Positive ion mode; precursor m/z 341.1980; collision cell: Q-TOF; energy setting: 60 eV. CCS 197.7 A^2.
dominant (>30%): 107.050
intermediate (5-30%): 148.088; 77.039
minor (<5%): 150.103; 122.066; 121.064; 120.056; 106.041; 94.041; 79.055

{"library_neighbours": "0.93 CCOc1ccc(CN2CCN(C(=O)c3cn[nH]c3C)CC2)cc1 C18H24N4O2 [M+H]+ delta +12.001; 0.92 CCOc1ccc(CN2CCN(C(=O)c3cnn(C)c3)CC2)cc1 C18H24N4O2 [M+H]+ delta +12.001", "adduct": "[M+H]+", "neutral_mass": "340.1899", "candidate_formulas": "C14H27F3N4S (-0.4 ppm), C19H24N4O2 (+2.3 ppm), C13H26F2N4O4 (-4.4 ppm), C12H29N4O5P (+9.3 ppm), C24H24N2 (-9.5 ppm); 37 CHNOPSFCl formulas within 10 ppm", "formula": "C19H24N4O2", "precursor_ion": "C19H25N4O2+", "fragments": "148.088 C8H10N3+, 120.056 C6H6N3+, 107.050 C7H7O+, 106.041 C5H4N3+, 79.055 C6H7+, 77.039 C6H5+", "name": "N-{[4-(propan-2-yloxy)phenyl]methyl}-2-(pyrrolidin-1-yl)pyrimidine-4-carboxamide", "smiles": "CC(C)Oc1ccc(CNC(=O)c2ccnc(N3CCCC3)n2)cc1"}
